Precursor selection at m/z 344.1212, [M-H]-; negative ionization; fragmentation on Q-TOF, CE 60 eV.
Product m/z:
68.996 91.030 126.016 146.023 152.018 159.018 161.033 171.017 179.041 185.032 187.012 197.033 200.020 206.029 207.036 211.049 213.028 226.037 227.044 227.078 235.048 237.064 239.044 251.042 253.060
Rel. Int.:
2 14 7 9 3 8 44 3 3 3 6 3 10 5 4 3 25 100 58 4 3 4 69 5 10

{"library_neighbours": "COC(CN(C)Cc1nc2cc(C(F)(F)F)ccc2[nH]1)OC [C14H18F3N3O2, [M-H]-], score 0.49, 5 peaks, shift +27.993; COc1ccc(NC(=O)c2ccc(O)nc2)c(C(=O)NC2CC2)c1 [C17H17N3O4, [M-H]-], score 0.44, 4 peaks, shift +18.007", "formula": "C15H18F3N3O3", "fragments": "239.044 C11H6F3N2O-, 227.044 C10H6F3N2O-, 226.037 C10H5F3N2O-, 213.028 C9H4F3N2O-, 161.033 C6H4F3N2-", "smiles": "c1(C(F)(F)F)ccc(C(=O)OC)c(NC2CCCC2C(=O)NC)n1"}
